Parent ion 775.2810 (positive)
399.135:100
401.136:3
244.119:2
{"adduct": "[2M+Na]+", "formula": "C19H24N2O4S", "instrument": "Bruker timsTOF Pro 2", "collision_energy": "40 eV", "ccs": "274.8"}
